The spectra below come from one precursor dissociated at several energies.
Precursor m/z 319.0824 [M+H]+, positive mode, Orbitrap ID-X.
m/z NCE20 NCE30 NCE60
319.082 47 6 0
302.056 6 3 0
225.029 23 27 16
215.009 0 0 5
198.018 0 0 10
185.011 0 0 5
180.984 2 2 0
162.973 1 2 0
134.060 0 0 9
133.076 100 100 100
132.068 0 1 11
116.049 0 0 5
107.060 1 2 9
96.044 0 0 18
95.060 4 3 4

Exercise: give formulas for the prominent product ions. 225.029 C10H7F2N2S+; 198.018 C9H6F2NS+; 133.076 C8H9N2+; 132.068 C8H8N2+. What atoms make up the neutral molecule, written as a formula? C15H12F2N4S. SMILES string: Fc1cc(F)c2nc(NC3CN(c4ccccn4)C3)sc2c1.
